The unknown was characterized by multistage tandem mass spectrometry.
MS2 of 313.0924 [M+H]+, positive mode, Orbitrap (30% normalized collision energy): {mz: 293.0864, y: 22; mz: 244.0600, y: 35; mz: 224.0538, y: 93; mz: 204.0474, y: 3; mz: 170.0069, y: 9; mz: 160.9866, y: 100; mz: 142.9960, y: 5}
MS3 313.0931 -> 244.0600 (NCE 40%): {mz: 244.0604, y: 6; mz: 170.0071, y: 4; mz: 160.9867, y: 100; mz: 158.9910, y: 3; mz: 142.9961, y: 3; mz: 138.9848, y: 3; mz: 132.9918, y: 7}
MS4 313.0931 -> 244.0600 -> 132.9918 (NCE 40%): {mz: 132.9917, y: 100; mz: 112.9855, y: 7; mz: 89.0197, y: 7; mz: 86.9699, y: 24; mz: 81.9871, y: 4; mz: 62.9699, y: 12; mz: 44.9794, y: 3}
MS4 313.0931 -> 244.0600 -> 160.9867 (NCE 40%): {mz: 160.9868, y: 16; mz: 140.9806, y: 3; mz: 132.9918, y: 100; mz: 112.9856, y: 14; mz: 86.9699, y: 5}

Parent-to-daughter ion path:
C13H15F2N4OS+ -(C2H3N3)-> C11H12F2NOS+ -(C6H9NO)-> C5H3F2S+
C13H15F2N4OS+ -(C2H3N3)-> C11H12F2NOS+ -(C5H9N)-> C6H3F2OS+
{"formula": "C13H14F2N4OS", "smiles": "FC(F)c1sccc1C(=O)N1CCCC(n2cncn2)C1"}
